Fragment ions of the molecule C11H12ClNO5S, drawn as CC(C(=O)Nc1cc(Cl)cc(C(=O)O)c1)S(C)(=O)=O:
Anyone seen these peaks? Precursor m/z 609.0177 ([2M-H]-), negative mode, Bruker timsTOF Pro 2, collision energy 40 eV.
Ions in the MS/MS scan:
107.0181 7 C3H7O2S-
151.9910 13 C7H3ClNO-
195.9809 78 C8H3ClNO3-
224.0393 15 C10H10NO3S-
260.0159 7 C10H11ClNO3S-
304.0060 100 C11H11ClNO5S-
Ion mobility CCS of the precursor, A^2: 236.1
